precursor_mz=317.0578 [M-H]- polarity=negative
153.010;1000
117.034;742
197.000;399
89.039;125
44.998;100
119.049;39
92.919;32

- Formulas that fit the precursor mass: C13H13F3N2O2S (+0.3 ppm), C17H15ClO4 (-2.5 ppm), C9H17Cl2FN4O3 (-3.5 ppm), C10H20ClO7P (+4.9 ppm); 39 CHNOPSFCl formulas within 5 ppm
- Assigned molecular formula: C17H15ClO4
- What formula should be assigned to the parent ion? C17H14ClO4-
- What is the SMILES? O=C(C=Cc1ccc(Cl)c(O)c1)OCCc1cccc(O)c1
- Instrument: Orbitrap ID-X
- Which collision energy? 60% (normalized)
